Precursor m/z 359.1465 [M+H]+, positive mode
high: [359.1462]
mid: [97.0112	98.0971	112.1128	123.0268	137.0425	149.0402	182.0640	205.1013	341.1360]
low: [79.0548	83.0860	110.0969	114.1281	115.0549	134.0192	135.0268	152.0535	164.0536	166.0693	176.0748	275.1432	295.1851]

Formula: C16H26N2O3S2. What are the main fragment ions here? 341.1360 C16H25N2O2S2+; 182.0640 C9H12NOS+; 166.0693 C9H12NS+; 137.0425 C8H9S+; 123.0268 C7H7S+; 112.1128 C7H14N+; 98.0971 C6H12N+; 97.0112 C5H5S+. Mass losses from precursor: H2O (water) to 341.1360. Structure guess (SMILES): CC1CC(C)CN(S(=O)(=O)N2CC(CO)C(c3ccsc3)C2)C1. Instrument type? Bruker timsTOF Pro 2. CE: 20/40/60 eV combined. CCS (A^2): 182.0.
